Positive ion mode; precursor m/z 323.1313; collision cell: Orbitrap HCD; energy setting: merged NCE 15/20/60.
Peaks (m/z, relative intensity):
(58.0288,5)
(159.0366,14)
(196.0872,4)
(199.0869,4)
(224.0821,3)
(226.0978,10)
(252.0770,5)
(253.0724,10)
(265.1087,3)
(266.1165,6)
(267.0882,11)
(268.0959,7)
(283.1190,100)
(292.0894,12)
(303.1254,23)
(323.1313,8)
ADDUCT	[M+H]+
NEUTRAL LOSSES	FH (hydrogen fluoride) to 303.1254, CH5N (methylamine) to 292.0894
FORMULA	C15H16F2N4O2
SMILES	CNC(=O)c1ccc(C)c(NC(=O)c2cn(C)nc2C(F)F)c1
